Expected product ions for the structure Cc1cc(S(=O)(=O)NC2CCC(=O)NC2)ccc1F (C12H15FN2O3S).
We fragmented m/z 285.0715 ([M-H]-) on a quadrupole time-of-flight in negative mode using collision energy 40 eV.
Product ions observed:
INTENSE: 188.019 [C7H7FNO2S-]
MODERATE: 124.057 / 79.982 [H2NO2S-]
FAINT: 109.047 [C7H6F-] / 173.008 [C7H6FO2S-]
CCS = 163.7
